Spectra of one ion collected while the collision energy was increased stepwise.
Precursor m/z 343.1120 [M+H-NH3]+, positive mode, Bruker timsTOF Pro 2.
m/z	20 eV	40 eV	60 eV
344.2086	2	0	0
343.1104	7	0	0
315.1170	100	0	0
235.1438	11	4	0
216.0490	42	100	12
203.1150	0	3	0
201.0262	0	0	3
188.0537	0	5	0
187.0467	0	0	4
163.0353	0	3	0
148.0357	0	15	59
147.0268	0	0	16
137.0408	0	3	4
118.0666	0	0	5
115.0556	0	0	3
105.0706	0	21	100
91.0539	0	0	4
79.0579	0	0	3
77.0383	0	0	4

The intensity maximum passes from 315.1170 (C17H19N2O2S+) at low energy to 105.0706 (C8H9+) at high energy.
formula	C18H21N3O3S
smiles	Cc1ccc(Cc2nc(C(=O)N3CCOC(C)C3C(N)=O)cs2)cc1
